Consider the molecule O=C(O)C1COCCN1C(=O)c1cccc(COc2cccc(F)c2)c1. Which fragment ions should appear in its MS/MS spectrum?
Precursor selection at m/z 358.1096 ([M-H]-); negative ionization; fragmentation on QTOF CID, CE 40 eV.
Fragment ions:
mz,intensity
111.0255,999
134.0380,45
201.0726,60
245.0627,180
